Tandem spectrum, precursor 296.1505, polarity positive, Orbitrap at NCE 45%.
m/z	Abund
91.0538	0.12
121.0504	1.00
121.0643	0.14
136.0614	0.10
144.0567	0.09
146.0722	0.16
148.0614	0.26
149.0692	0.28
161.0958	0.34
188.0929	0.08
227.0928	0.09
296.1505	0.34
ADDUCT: [M+H]+
NEUTRAL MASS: 295.1433
CANDIDATE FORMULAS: C16H17N5O (-0.3 ppm), C12H22FNO6 (+0.4 ppm), C13H26FNOS2 (-2.6 ppm), C11H17F4N5 (+4.1 ppm); 11 CHNOPSFCl formulas within 5 ppm
FORMULA: C16H17N5O
FRAGMENTS: 161.0958 C11H13O+, 149.0692 C6H7N5+, 148.0614 C6H6N5+, 121.0643 C8H9O+, 121.0504 C5H5N4+
SMILES: c1cc(N2CCCC2c2ccc(OC)cc2)nn2cnnc12
